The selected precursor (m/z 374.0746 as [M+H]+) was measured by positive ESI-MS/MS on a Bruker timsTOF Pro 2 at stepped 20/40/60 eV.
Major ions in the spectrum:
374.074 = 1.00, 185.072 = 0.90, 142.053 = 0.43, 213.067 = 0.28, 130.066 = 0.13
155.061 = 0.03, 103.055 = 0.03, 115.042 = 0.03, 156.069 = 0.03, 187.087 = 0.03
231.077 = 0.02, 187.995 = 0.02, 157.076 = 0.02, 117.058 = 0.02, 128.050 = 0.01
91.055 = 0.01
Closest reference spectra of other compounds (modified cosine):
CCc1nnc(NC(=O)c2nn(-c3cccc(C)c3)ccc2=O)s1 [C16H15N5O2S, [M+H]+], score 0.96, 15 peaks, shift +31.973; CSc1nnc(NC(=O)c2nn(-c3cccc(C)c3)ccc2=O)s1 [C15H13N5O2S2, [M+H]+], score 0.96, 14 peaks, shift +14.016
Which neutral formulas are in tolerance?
C11H18F2N3O5PS (+0.1 ppm), C16H15N5O2S2 (+1.6 ppm), C21H15N3S2 (-9.2 ppm); 153 CHNOPSFCl formulas within 10 ppm
Formula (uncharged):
C16H15N5O2S2
Compound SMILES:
CCSc1nnc(NC(=O)c2nn(-c3cccc(C)c3)ccc2=O)s1
